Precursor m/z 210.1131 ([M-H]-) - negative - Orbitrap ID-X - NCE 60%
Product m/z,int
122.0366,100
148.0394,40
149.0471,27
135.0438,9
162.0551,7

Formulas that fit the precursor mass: C9H19F2NS (-1.2 ppm), C6H18ClN5O (+1.8 ppm), C11H17NO3 (-2.2 ppm), C5H18N5O2P (+2.7 ppm)
Formula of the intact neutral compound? C11H17NO3
Give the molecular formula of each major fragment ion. 162.0551 C9H8NO2-, 149.0471 C8H7NO2-, 148.0394 C8H6NO2-, 135.0438 C8H7O2-, 122.0366 C7H6O2-
Any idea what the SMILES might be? CC(C)NCC(O)c1ccc(O)c(O)c1
Name: Isoproterenol
